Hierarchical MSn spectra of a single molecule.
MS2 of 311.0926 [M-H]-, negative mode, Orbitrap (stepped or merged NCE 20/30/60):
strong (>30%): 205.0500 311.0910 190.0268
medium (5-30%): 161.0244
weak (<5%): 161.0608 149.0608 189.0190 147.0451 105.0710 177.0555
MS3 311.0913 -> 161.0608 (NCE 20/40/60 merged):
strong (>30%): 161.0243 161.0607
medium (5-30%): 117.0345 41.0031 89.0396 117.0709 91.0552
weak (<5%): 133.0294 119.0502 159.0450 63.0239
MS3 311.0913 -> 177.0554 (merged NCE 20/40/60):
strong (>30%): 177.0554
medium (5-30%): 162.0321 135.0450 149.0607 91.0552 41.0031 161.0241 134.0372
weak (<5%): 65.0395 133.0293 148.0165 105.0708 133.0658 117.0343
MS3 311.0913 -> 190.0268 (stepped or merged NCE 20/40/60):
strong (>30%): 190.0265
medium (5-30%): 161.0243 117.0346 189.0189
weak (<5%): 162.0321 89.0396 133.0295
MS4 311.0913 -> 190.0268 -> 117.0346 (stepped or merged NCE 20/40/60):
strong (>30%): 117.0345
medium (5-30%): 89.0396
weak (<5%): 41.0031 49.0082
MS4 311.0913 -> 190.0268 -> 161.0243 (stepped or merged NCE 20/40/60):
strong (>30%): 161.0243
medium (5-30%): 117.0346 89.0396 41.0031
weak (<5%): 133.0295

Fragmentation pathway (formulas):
C18H15O5- -(C8H6O3)-> C10H9O2-
C18H15O5- -(C8H6O2)-> C10H9O3-
C18H15O5- -(C8H9O)-> C10H6O4- -(C2HO3)-> C8H5O-
C18H15O5- -(C8H9O)-> C10H6O4- -(CHO)-> C9H5O3-
What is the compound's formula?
C18H16O5
Assigned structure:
COc1ccc(C2=CC(=O)OC2Cc2ccc(O)cc2)c(O)c1
Known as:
Puerol B
